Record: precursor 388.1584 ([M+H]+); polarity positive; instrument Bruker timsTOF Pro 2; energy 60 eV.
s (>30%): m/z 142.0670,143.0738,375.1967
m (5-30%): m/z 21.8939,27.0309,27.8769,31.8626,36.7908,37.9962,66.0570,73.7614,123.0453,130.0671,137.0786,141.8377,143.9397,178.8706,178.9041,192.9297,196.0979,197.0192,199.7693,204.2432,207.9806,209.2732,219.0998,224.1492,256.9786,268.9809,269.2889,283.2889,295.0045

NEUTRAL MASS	387.1504
FORMULA	C21H25NO4S
GROUPS	methoxy, aniline nitrogen, sulfonamide, benzene ring
SMILES	COc1c(C)cc(C)cc1S(=O)(=O)N1CC2(CCOCC2)c2ccccc21
